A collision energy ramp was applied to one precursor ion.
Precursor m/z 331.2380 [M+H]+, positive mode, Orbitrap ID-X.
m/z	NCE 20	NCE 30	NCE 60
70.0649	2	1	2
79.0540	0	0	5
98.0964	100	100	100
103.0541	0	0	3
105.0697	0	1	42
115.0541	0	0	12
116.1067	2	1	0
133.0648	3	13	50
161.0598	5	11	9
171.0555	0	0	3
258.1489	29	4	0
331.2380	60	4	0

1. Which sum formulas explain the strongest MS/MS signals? 258.1489 C16H20NO2+, 161.0598 C10H9O2+, 133.0648 C9H9O+, 115.0541 C9H7+, 105.0697 C8H9+, 98.0964 C6H12N+
2. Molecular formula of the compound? C20H30N2O2
3. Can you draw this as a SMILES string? CCN(CC)CC1CCN(C(=O)C2CC2c2cccc(O)c2)CC1
